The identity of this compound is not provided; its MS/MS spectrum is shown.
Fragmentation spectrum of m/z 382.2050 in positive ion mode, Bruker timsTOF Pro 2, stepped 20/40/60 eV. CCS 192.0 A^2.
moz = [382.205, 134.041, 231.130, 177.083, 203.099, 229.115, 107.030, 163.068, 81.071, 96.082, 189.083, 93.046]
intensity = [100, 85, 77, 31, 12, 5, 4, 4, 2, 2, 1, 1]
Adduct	[M+H]+
Formula	C21H24FN5O
Smiles	CC(=O)N(Cc1cncnc1)C1CCCN(Cc2ccc(F)cc2C#N)CC1
